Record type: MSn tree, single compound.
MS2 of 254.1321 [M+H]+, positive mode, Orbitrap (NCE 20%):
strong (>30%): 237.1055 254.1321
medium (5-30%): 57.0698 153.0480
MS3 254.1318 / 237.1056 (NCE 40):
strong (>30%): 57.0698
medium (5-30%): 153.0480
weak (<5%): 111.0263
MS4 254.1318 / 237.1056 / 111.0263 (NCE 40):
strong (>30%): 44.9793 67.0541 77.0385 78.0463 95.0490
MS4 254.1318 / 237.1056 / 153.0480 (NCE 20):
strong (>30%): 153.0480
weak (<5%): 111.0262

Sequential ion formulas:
C12H20N3OS+, minus H3N gives C12H17N2OS+, minus C5H8O gives C7H9N2S+
1. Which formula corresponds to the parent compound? C12H19N3OS
2. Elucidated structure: CC(C)(C)C(=O)Nc1nc2c(s1)CC(N)CC2
3. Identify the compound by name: N-[(6S)-6-amino-4,5,6,7-tetrahydro-1,3-benzothiazol-2-yl]-2,2-dimethylpropanamide
